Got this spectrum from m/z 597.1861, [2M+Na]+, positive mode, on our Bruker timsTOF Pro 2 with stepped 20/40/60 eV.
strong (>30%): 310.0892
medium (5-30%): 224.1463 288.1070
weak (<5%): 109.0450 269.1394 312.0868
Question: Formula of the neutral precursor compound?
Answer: C13H18FNO3S
Question: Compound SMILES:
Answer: O=S(=O)(Cc1cccc(F)c1)N1CCCC(CO)C1
Question: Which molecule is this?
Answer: {1-[(3-fluorophenyl)methanesulfonyl]piperidin-3-yl}methanol
